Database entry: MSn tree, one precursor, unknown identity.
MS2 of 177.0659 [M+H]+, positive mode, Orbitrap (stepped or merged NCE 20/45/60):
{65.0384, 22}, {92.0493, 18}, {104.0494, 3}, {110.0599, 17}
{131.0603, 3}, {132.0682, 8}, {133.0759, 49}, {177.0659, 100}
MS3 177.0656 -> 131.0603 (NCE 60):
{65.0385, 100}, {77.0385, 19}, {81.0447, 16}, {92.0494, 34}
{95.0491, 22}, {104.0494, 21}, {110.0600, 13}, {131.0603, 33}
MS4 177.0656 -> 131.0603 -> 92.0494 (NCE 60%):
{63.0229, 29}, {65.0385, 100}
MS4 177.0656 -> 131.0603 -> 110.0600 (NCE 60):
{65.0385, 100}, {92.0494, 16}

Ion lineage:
C9H9N2O2+ -(CH2O2)-> C8H7N2+ -(C2HN)-> C6H6N+
formula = C9H8N2O2
smiles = Cc1cccc2ncc(C(=O)O)n12
